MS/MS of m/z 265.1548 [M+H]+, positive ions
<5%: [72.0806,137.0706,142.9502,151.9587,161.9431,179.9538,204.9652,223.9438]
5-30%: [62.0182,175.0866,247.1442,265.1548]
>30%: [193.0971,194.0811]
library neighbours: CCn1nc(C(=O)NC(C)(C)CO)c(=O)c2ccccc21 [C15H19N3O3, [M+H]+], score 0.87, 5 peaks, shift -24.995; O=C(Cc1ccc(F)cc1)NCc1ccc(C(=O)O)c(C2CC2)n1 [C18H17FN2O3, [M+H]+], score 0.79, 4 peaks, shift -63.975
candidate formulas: C14H20N2O3 (+0.5 ppm), C12H22F2N2S (+1.3 ppm), C11H21FN2O4 (-3.8 ppm); 6 CHNOPSFCl formulas within 5 ppm
formula: C14H20N2O3
fragments: 247.1442 C14H19N2O2+, 194.0811 C10H12NO3+, 193.0971 C10H13N2O2+, 175.0866 C10H11N2O+
name: 1-cyclopropyl-N-(1-hydroxy-2-methylpropan-2-yl)-6-methyl-4-oxo-1,4-dihydropyridine-3-carboxamide
smiles: c1(C(=O)NC(C)(C)CO)cn(C2CC2)c(C)cc1=O
instrument: Orbitrap ID-X
collision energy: NCE 20
